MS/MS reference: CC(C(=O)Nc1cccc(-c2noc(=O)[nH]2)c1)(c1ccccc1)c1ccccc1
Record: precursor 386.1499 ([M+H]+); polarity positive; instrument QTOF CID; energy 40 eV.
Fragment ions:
mz,intensity,formula
280.1089,100,C16H14N3O2+
181.1020,60,C14H13+
103.0549,36,C8H7+
236.1188,25,
166.0787,16,C13H10+
158.0721,13,
230.0571,12,C11H8N3O3+
237.1105,6,
202.0619,5,C10H8N3O2+
165.0705,5,C13H9+
308.1058,5,
179.0861,4,C14H11+
221.1077,4,
168.0563,4,
117.0452,3,C7H5N2+
186.0676,3,C10H8N3O+
